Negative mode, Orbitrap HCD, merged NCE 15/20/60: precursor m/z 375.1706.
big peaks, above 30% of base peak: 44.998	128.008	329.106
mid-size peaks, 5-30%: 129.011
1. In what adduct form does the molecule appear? [M+Cl]-
2. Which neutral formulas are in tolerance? C18H24N6O (+0.1 ppm), C17H34ClFOS (+2.7 ppm), C17H28N2O5 (+4.0 ppm); 18 CHNOPSFCl formulas within 5 ppm
3. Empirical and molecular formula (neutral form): C18H24N6O
4. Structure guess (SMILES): Cc1cccc(NC(=O)N2CCN(c3cnnc(N(C)C)c3)CC2)c1
